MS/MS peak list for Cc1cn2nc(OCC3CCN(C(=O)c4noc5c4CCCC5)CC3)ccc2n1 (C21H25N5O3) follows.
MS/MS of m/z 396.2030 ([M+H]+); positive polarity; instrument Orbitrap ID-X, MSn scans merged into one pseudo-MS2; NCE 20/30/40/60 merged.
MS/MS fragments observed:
67.054: 5
79.054: 4
80.013: 3
81.070: 3
98.096: 19
122.060: 4
124.075: 6
150.066: 44
168.065: 41
247.144: 100
299.114: 23
396.203: 24
